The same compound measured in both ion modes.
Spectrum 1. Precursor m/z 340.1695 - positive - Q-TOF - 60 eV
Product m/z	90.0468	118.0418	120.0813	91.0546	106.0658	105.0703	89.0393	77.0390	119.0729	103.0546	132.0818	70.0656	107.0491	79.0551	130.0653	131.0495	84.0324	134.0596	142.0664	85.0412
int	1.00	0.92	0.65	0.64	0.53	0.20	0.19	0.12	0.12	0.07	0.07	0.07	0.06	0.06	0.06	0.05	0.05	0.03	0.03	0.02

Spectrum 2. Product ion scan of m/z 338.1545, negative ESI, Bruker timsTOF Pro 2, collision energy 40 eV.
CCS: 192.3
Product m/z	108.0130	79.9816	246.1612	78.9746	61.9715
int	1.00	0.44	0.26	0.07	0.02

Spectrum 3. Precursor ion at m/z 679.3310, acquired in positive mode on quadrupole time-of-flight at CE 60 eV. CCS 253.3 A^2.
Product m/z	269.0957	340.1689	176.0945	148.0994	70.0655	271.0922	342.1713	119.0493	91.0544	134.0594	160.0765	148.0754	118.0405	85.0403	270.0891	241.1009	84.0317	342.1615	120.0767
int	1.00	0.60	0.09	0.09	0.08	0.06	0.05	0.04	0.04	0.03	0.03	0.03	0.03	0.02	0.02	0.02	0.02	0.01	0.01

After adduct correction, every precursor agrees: 339.1622 from 340.1695 as [M+H]+; 339.1618 from 338.1545 as [M-H]-; 339.1619 from 679.3310 as [2M+H]+.
Q: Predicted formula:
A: C16H25N3O3S
Q: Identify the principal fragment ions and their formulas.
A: from the [M-H]- precursor, 246.1612 C14H20N3O-, 108.0130 C2H6NO2S-, 79.9816 H2NO2S-, 78.9746 HNO2S-
Q: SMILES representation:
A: CCS(=O)(=O)NCCNC(=O)c1ccc(CN2CCCC2)cc1
